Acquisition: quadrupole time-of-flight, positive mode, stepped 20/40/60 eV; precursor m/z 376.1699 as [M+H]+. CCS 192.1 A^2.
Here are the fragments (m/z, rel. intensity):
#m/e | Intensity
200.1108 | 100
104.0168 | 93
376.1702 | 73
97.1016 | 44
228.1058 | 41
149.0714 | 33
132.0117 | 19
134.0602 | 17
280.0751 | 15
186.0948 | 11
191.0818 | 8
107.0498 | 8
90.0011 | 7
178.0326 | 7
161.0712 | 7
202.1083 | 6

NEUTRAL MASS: 375.1617
FORMULA: C19H25N3O3S
GROUPS: amide, methoxy, thioether, benzene ring
SMILES: COc1cccc(-c2noc(CSCC(=O)NC3CCCCC3C)n2)c1
